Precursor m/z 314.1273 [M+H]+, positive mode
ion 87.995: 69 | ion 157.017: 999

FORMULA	C14H20ClN3O3
FRAGMENTS	157.017 C6H6ClN2O+
SMILES	Cc1c(Cl)c(C(=O)N2CCCCC2CCC(=O)O)nn1C
INSTRUMENT	Bruker timsTOF Pro 2
COLLISION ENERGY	60 eV
CCS	168.3
